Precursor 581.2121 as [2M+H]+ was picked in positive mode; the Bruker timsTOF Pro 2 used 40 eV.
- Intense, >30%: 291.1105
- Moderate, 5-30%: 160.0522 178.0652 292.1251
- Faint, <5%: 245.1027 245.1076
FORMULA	C13H14N4O4
GROUPS	carboxylic acid, amide, benzene ring
SMILES	Cn1nnc2cc(C(=O)NC3CCOC3C(=O)O)ccc21
